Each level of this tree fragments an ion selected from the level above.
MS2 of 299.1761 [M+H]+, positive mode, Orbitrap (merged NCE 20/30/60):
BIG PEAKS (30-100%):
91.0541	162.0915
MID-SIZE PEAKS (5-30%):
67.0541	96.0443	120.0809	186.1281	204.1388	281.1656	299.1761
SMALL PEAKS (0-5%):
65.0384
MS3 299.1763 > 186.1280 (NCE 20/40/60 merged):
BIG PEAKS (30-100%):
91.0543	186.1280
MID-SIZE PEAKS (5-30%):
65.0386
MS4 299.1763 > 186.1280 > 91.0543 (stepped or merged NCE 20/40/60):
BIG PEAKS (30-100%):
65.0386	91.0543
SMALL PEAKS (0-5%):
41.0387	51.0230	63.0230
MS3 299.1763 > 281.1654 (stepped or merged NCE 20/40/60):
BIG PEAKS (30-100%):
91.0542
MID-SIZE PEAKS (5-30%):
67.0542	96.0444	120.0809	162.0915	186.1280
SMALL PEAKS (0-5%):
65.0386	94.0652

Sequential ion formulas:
C18H23N2O2+ -(C5H7NO2)-> C13H16N+ -(C6H9N)-> C7H7+
C18H23N2O2+ -(H2O)-> C18H21N2O+
What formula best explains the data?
C18H22N2O2
Structure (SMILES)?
O=c1ccccn1CC1(O)CCN(Cc2ccccc2)CC1
